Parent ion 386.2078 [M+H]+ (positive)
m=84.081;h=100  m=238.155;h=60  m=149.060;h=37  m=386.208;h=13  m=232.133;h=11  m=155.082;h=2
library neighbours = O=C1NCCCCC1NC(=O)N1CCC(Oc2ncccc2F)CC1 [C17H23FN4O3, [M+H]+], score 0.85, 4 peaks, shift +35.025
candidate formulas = C21H27N3O4 (+1.0 ppm), C16H30F3N3O2S (-1.5 ppm), C14H24FN9O3 (+5.0 ppm), C14H27ClF3N7 (+9.5 ppm); 62 CHNOPSFCl formulas within 10 ppm
formula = C21H27N3O4
diagnostic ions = 84.081 = tetrahydropyridinium (piperidine type)
smiles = CCc1ccc(O)c(C(=O)N2CCCCC2c2nnc(C3CCOCC3)o2)c1
name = 4-ethyl-2-{2-[5-(oxan-4-yl)-1,3,4-oxadiazol-2-yl]piperidine-1-carbonyl}phenol
instrument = Bruker timsTOF Pro 2
collision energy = 20 eV
ccs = 199.9
